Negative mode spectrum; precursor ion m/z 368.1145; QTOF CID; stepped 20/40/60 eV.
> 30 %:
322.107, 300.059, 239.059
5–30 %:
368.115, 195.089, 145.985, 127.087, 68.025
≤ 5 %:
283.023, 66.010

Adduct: [M+HCOO]-
Neutral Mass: 323.1149
Formula: C14H18ClN5O2
Fragments: 322.107 C14H17ClN5O2-, 239.059 C11H12ClN2O2-, 195.089 C8H11N4O2-, 68.025 C2H2N3-
Smiles: Cn1cc(Cl)cc1C(=O)N1CCCC(O)(Cn2ccnn2)C1
